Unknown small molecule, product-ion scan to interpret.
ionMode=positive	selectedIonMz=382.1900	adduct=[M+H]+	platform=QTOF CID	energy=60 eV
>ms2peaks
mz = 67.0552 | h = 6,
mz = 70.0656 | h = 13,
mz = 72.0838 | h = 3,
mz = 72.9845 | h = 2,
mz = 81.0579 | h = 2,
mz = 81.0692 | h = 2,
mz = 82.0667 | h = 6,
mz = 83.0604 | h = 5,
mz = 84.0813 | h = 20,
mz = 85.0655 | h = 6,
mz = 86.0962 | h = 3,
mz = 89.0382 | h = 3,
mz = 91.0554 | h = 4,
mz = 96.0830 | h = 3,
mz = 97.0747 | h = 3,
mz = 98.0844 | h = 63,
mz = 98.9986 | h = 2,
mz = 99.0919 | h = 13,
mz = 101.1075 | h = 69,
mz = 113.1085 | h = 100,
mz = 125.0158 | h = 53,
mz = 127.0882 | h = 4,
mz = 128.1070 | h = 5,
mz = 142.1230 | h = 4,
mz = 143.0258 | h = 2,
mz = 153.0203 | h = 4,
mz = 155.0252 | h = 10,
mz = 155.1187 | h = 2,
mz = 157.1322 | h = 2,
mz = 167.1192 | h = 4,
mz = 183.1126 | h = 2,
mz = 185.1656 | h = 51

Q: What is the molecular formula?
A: C19H28ClN3O3
Q: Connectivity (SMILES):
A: Clc1ccc(OC)c(CNC(=O)N2CCN(C3CCOCC3)CC2C)c1
